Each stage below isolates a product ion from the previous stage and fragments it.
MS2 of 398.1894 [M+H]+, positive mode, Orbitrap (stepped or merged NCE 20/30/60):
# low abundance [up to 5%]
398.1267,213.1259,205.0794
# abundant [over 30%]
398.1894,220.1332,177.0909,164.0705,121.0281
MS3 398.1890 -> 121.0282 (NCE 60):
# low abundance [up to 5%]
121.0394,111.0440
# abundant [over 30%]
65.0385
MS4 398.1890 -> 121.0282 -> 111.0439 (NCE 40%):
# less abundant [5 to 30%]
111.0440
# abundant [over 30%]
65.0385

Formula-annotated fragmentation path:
C22H28N3O2S+ -(C15H23N3S)-> C7H5O2+
Proposed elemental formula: C22H27N3O2S. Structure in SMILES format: C(CC)COc1ccc(C(=O)NCCn2nc(C)c(-c3ccsc3)c2C)cc1.
